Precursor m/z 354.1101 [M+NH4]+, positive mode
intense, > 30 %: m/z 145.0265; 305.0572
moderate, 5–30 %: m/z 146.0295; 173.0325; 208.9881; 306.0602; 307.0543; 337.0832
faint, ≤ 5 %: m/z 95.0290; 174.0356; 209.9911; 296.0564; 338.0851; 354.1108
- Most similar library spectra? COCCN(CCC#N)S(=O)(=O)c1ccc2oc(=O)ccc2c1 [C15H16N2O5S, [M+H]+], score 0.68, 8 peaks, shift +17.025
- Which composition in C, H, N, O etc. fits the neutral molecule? C13H15F3N2O3S
- Interpreted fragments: 305.0572 C12H12F3N2O2S+, 208.9881 C7H4F3O2S+, 145.0265 C7H4F3+
- Compound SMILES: COCCN(CCC#N)S(=O)(=O)c1ccc(C(F)(F)F)cc1
- Which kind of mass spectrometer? Bruker timsTOF Pro 2
- Collision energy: 20/40/60 eV combined
- Collision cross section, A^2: 177.2
